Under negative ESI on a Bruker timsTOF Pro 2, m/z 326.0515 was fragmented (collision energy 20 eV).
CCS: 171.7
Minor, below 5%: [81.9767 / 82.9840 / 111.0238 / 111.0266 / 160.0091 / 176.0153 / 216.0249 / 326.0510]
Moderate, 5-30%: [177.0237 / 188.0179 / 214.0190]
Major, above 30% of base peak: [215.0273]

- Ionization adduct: [M-H]-
- Which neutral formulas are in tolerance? C15H10FN5OS (-0.7 ppm), C8H16F3NO7S (-3.6 ppm), C7H14F5N5S2 (-7.0 ppm); 78 CHNOPSFCl formulas within 10 ppm
- What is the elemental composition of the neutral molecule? C15H10FN5OS
- Fragment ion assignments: 214.0190 C9H4N5S-
- Best-matching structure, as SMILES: c1cc(-c2nnc3sc(COc4ccc(F)cc4)nn23)ccn1
